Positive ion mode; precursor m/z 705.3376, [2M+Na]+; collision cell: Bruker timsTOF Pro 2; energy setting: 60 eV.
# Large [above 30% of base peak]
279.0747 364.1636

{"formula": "C19H23N3O3", "smiles": "C1(C)CCN(C(=O)NCc2cccc(C(=O)NCc3ccco3)c2)C1"}
